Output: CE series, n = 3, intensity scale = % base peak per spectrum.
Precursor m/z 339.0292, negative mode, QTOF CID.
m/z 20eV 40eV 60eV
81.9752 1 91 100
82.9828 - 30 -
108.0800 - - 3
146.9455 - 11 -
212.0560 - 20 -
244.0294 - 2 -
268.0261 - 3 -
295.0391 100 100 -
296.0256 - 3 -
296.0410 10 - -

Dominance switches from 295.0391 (C10H13F2N2O2S2-) to 81.9752 (C3NS-) across the collision energy range.
adduct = [M-H]-
fragments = 295.0391 C10H13F2N2O2S2-, 212.0560 C7H12F2NO2S-, 146.9455 C3HNO2S2-, 81.9752 C3NS-
formula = C11H14F2N2O4S2
smiles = CC1CN(S(=O)(=O)c2csnc2C(=O)O)CC(C)C1(F)F
name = 4-[(4,4-difluoro-3,5-dimethylpiperidin-1-yl)sulfonyl]-1,2-thiazole-3-carboxylic acid
